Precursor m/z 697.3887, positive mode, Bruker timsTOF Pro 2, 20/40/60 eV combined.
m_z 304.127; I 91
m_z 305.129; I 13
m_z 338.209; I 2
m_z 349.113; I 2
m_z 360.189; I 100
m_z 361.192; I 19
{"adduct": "[2M+Na]+", "formula": "C17H27N3O4", "smiles": "CC(=O)NC(C)(C)c1noc(C2(CC(=O)OC(C)(C)C)CCC2)n1", "name": "tert-butyl 2-{1-[3-(2-acetamidopropan-2-yl)-1,2,4-oxadiazol-5-yl]cyclobutyl}acetate"}
